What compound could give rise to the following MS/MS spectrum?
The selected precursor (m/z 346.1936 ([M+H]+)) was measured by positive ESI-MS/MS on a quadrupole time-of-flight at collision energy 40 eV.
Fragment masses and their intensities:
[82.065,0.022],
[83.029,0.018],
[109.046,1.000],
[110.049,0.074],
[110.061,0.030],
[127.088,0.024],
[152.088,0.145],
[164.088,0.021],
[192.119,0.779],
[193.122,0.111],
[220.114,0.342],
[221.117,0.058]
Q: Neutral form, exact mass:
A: 345.1853
Q: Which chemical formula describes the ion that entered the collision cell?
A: C19H25FN3O2+
Q: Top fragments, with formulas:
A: 220.114 C13H15FNO+, 192.119 C12H15FN+, 152.088 C9H11FN+, 109.046 C7H6F+
Q: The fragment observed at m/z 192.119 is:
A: C12H15FN+
Q: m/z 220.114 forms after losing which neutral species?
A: C6H10N2O
Q: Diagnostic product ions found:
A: 109.046 = fluorobenzyl
Q: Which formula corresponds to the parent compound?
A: C19H24FN3O2
Q: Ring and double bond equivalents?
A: 9
Q: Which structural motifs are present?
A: amide; tertiary amine; benzene ring; piperidine; aryl fluoride
Q: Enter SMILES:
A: N1(Cc2cccc(F)c2)CCCC(C(=O)N(C)Cc2cc(C)on2)C1
